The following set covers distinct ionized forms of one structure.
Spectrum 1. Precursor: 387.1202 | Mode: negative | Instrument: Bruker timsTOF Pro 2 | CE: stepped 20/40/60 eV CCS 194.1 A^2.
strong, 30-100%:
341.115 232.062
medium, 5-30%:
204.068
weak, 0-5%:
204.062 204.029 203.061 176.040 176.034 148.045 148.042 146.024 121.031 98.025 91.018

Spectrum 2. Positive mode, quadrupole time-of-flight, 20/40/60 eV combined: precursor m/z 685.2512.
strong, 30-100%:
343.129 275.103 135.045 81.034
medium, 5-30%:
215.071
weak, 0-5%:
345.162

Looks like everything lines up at 342.1220 from 387.1202 as [M+HCOO]-; 342.1220 from 685.2512 as [2M+H]+ neutral.
- Composition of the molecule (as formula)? C18H18N2O5
- Peak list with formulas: from the [M+HCOO]- precursor, 341.115 C18H17N2O5-; 232.062 C12H10NO4-; 204.068 C11H10NO3-; 121.031 C7H5O2-
- Predicted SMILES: O=C(NCc1ccc2c(c1)OCO2)C1CC(=O)N(Cc2ccco2)C1
